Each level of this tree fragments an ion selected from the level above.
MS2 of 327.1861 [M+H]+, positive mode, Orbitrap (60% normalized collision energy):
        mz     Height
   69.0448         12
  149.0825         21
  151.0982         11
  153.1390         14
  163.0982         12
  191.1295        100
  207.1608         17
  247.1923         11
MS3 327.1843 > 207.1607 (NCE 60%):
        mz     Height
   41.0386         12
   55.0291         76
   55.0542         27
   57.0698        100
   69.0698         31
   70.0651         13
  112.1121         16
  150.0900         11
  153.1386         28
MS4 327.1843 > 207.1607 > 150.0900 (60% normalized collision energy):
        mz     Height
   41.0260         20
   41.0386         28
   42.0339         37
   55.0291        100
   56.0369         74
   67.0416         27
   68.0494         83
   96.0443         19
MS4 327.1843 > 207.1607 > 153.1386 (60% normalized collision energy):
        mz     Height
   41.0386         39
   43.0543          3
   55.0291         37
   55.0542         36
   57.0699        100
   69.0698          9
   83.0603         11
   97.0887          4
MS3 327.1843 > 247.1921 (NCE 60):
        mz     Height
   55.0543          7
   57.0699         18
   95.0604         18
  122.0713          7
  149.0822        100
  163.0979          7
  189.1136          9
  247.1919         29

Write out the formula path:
C15H27N4O2S+ -(C4H8O2S)-> C11H19N4+ -(C4H9)-> C7H10N4+
C15H27N4O2S+ -(C4H8O2S)-> C11H19N4+ -(C2H2N2)-> C9H17N2+
C15H27N4O2S+ -(CH4O2S)-> C14H23N4+
Formula: C15H26N4O2S
Smiles: C1(C(C)(C)C)CCN(c2nnc(CS(C)(=O)=O)n2CC=C)C1
